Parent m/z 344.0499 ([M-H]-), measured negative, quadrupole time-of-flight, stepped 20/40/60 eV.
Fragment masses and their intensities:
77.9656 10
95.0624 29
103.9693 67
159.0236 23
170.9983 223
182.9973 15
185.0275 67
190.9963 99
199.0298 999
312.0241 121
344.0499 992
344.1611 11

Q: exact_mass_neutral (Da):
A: 345.0565
Q: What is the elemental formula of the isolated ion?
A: C11H14N5O4S2-
Q: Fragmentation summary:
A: 312.0241 C10H10N5O3S2-
Q: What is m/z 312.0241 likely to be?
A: C10H10N5O3S2-
Q: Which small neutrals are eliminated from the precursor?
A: CH4O (methanol) to 312.0241
Q: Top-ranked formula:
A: C11H15N5O4S2
Q: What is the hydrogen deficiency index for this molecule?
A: 7
Q: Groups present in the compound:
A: ester, methoxy, sulfonamide, pyrazole
Q: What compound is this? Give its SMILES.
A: O(C)C(=O)CCc1nnc(NS(=O)(=O)c2cnn(CC)c2)s1
Q: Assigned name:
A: methyl 3-[5-(1-ethyl-1H-pyrazole-4-sulfonamido)-1,3,4-thiadiazol-2-yl]propanoate
